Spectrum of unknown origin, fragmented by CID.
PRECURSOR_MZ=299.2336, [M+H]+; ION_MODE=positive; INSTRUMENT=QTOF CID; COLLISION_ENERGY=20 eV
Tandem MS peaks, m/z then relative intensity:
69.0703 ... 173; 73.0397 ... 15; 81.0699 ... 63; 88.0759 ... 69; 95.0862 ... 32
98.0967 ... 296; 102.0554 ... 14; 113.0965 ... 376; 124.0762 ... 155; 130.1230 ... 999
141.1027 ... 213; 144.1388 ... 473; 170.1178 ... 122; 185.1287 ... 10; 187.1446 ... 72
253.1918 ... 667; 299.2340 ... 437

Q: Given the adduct [M+H]+, what is the neutral mass? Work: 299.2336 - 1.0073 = 298.2263 Da.
10 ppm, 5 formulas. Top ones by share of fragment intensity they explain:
C16H30N2O3 +2.3 ppm, 100%
C9H27FN8O2 +7.5 ppm, 59%
C11H28F2N6O -9.9 ppm, 41%
Final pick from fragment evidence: C16H30N2O3, at +2.3 ppm, RDBE 3.
Fragment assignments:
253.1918 C14H25N2O2+, loss of ethanol (C2H6O)
144.1388 C8H18NO+, loss of C8H13NO2
130.1230 C7H16NO+, loss of C9H15NO2
113.0965 C7H13O+, loss of C9H18N2O2
98.0967 C6H12N+, loss of C10H19NO3
Substructures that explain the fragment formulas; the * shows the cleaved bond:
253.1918 *C1CC(CCNC(=O)NC2CC(C)OC(C)C2)C1
144.1388 *NCCC1CC(OCC)C1
130.1230 *NC1CC(C)OC(C)C1
98.0967 *NCCC1CC(*)C1
All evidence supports C16H30N2O3 with the connectivity CCOC1CC(CCNC(=O)NC2CC(C)OC(C)C2)C1.
